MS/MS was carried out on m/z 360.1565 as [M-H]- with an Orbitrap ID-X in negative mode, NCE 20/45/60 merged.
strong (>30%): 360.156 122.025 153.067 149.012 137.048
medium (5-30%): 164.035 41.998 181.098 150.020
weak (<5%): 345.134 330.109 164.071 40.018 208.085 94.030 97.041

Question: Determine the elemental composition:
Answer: C18H23N3O5
Question: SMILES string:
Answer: COc1ccc(NC(=O)C(C)N2C(=O)NC3(CCCC3)C2=O)cc1OC
